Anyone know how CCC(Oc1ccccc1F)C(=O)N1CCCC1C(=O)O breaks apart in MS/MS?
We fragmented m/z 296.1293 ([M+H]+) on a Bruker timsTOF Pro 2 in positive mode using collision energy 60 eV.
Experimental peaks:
70.066	757	C4H8N+
74.016	96
75.024	199
77.039	306
83.030	999	C5H4F+
95.030	606	C6H4F+
97.046	343	C6H6F+
105.034	74
105.071	38
109.046	50	C7H6F+
111.025	448	C6H4FO+
113.041	60	C6H6FO+
114.056	30	C5H8NO2+
116.072	40	C5H10NO2+
125.040	723	C7H6FO+
